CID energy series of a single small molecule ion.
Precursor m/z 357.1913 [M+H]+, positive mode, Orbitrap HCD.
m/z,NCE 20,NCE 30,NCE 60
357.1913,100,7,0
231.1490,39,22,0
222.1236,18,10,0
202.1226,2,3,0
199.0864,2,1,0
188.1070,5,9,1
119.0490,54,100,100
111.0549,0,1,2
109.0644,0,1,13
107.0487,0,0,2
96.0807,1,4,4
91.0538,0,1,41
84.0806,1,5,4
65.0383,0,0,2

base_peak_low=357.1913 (C19H25N4O3+); base_peak_high=119.0490 (C8H7O+)
fragments	231.1490 C14H19N2O+, 222.1236 C11H16N3O2+, 119.0490 C8H7O+, 109.0644 C7H9O+, 91.0538 C7H7+
formula	C19H24N4O3
smiles	Cc1cc(NC(=O)CN2CCC(NC(=O)c3ccccc3C)CC2)no1
